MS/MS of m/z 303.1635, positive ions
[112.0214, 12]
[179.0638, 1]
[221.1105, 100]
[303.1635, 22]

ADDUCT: [M+H]+
FORMULA: C16H22N4S
SMILES: Cc1cnn(C2CC3CCC(C2)N3Cc2csc(C)n2)c1
INSTRUMENT: Orbitrap ID-X
COLLISION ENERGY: 30% (normalized)
